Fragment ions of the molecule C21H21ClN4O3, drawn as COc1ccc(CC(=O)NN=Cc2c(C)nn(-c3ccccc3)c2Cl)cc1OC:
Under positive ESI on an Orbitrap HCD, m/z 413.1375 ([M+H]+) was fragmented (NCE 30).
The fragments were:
138.0105:36 151.0754:78 163.0629:13 166.0865:3 193.0529:16 194.0813:15 199.0980:7 218.0482:100 220.0640:3 235.0748:66 413.1389:11
